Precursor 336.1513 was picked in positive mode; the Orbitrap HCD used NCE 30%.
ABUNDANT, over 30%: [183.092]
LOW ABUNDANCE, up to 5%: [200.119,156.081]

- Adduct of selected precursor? [M+H]+
- Monoisotopic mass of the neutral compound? 335.1434
- Write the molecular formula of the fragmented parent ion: C20H19FN3O+
- Can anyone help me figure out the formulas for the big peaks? 200.119 C12H14N3+; 183.092 C12H11N2+
- Composition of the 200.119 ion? C12H14N3+
- Which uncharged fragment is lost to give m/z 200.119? C8H5FO
- Give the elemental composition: C20H18FN3O
- Double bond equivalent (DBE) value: 13
- Substructures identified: amide; benzene ring; imidazole; aryl fluoride
- Structure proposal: O=C(Cc1ccccc1F)N1CCc2[nH]cnc2C1c1ccccc1
- Any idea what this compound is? 2-(2-FLUOROPHENYL)-1-{4-PHENYL-1H,4H,5H,6H,7H-IMIDAZO[4,5-C]PYRIDIN-5-YL}ETHAN-1-ONE
